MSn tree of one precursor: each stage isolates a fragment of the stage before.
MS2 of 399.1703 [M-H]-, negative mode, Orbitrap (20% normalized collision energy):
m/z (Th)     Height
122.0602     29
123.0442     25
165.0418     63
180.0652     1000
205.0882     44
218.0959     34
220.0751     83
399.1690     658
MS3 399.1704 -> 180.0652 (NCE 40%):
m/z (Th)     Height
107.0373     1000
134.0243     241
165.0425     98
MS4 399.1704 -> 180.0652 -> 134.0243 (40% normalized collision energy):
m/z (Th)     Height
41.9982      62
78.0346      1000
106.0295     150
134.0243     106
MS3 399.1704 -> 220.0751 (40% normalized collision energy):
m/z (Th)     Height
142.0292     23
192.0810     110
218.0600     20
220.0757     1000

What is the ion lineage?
C25H23N2O3- -(C16H13N)-> C9H10NO3- -(C2H6O)-> C7H4NO2-
C25H23N2O3- -(C10H13NO2)-> C15H10NO-
FORMULA	C25H24N2O3
SMILES	COc1ccc(OCC(=O)NCC(c2ccccc2)c2c[nH]c3ccccc23)cc1
